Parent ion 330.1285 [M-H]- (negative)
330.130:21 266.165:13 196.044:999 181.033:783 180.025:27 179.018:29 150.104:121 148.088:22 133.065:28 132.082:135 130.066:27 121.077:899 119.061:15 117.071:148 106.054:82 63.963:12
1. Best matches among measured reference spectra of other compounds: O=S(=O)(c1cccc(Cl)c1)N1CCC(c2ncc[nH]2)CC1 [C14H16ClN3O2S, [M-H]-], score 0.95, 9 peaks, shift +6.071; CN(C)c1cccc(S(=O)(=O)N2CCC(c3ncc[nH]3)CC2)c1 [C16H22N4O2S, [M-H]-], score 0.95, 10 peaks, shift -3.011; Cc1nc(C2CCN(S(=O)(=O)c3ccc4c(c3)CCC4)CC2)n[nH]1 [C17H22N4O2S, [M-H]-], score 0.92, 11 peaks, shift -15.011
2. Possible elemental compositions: C15H15F2N7 (+0.2 ppm), C17H21N3O2S (+1.0 ppm), C15H26NO3PS (-4.0 ppm), C10H24ClFN5O2P (+5.3 ppm), C11H23F2N3O4S (-5.9 ppm); 52 CHNOPSFCl formulas within 10 ppm
3. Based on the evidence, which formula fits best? C17H21N3O2S
4. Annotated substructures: sulfonamide; benzene ring; piperidine; imidazole
5. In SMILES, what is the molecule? O=S(=O)(c1ccc2c(c1)CCC2)N1CCC(c2ncc[nH]2)CC1
6. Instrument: Bruker timsTOF Pro 2
7. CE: 40 eV
8. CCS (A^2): 176.8
